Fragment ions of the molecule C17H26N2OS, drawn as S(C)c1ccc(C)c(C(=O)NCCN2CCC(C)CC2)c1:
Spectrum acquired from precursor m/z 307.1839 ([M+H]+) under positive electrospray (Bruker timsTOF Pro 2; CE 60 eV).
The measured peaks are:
77.0386; I=5 (C6H5+)
78.0462; I=6 (C6H6+)
89.0387; I=4 (C7H5+)
91.0545; I=21 (C7H7+)
93.0702; I=7 (C7H9+)
97.0111; I=11
103.0546; I=11 (C8H7+)
104.0624; I=13
109.0107; I=3
121.0111; I=12 (C7H5S+)
122.0189; I=37 (C7H6S+)
135.0266; I=3 (C8H7S+)
136.0216; I=3 (C7H6NS+)
137.0425; I=100 (C8H9S+)
150.0141; I=11 (C8H6OS+)
165.0374; I=36 (C9H9OS+)
167.0340; I=2
193.0560; I=12 (C10H11NOS+)
208.0790; I=5 (C11H14NOS+)
Collision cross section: 179.6
